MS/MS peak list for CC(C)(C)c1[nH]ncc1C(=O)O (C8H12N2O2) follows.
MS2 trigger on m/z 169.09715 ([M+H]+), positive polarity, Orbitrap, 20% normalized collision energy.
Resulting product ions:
{"peaks": {"57.06958": 10,"69.04436": 2,"95.02365": 3,"109.07572": 11,"113.03427": 3,"169.09705": 100}}
